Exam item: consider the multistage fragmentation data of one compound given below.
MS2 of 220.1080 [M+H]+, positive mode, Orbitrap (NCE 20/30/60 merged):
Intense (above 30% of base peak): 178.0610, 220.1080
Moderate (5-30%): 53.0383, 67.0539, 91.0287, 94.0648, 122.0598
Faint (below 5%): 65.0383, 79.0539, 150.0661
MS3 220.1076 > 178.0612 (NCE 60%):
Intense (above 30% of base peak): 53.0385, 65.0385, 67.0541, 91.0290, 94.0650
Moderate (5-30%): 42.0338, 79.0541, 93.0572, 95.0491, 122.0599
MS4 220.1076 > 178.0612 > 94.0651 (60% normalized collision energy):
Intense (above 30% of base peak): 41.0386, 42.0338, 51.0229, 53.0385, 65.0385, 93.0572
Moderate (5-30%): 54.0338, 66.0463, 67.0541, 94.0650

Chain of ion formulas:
C11H14N3O2+ -(C3H6)-> C8H8N3O2+
Molecular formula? C11H13N3O2
Which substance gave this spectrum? 1-Isopropyl-6-methyl-1H-pyrazolo[3,4-b]pyridine-4-carboxylic acid
Give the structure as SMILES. Cc1cc(C(=O)O)c2cnn(C(C)C)c2n1
